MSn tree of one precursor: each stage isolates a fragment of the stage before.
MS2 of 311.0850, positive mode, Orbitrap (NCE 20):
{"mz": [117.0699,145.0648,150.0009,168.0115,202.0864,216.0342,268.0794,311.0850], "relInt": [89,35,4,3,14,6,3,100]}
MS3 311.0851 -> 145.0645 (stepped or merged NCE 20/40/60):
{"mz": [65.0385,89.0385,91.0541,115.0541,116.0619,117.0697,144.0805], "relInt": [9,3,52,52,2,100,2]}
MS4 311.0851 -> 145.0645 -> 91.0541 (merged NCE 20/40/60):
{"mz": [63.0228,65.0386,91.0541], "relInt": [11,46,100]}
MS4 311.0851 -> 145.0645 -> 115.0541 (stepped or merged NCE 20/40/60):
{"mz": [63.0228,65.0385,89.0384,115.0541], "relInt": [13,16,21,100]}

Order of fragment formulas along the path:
C17H15N2O2S+ -(C7H6N2OS)-> C10H9O+ -(C3H2O)-> C7H7+
C17H15N2O2S+ -(C7H6N2OS)-> C10H9O+ -(CH2O)-> C9H7+
adduct	[M+H]+
formula	C17H14N2O2S
name	1-PHENYL-N-[3-(THIOPHEN-3-YL)-1,2-OXAZOL-5-YL]CYCLOPROPANE-1-CARBOXAMIDE
smiles	O=C(Nc1cc(-c2ccsc2)no1)C1(c2ccccc2)CC1
